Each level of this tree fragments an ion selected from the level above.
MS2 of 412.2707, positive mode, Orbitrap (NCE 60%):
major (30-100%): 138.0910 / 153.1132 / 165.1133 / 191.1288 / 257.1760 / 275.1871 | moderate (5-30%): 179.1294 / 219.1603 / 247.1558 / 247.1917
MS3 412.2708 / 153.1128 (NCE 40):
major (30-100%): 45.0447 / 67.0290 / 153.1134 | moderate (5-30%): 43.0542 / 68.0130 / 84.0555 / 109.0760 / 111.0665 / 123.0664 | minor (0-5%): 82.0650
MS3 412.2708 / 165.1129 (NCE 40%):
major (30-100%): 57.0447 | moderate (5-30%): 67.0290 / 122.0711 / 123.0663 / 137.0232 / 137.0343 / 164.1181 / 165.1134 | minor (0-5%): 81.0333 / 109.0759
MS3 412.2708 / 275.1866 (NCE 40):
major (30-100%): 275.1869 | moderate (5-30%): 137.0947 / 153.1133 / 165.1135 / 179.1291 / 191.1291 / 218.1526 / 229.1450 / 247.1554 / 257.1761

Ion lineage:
C23H34N5O2+, minus C16H21NO2 gives C7H13N4+
C23H34N5O2+, minus C15H21NO2 gives C8H13N4+
C23H34N5O2+, minus C8H11NO gives C15H23N4O+
{"adduct": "[M+H]+", "formula": "C23H33N5O2", "smiles": "CCCNc1cc(N2CCC(CCC(=O)Nc3ccc(OCC)cc3)CC2)ncn1"}
